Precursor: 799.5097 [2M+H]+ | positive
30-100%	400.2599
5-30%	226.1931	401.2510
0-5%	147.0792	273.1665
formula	C23H33N3O3
smiles	O=C(CN1CCN(C(=O)C2CCCc3c(O)cccc32)CC1)NC1CCCCC1
instrument	Bruker timsTOF Pro 2
collision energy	40 eV
ccs	287.0
